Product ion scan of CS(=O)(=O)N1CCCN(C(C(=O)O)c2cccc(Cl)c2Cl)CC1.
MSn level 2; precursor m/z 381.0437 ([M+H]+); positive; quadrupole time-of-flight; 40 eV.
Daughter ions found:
strong (>30%): 146.9764 [C6H5Cl2+] 158.9764 [C7H5Cl2+] 174.9714 [C7H5Cl2O+] 179.0854 202.9667 [C8H5Cl2O2+] 335.0380 [C13H17Cl2N2O2S+]
medium (5-30%): 101.1078 [C5H13N2+] 255.0447 [C12H13Cl2N2+]
Ion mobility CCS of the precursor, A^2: 176.6
